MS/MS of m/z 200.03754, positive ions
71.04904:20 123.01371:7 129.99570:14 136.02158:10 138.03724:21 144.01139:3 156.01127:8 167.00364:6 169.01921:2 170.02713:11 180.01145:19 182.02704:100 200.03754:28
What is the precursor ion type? [M+H]+. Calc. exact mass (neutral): 199.0303. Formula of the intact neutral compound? C8H9NO3S. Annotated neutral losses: H2O (water) to 182.02704, CH2O (formaldehyde) to 170.02713. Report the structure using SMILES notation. O=C(O)c1cnc(C2CCCO2)s1. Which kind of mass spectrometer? Orbitrap ID-X. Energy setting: NCE 30%.
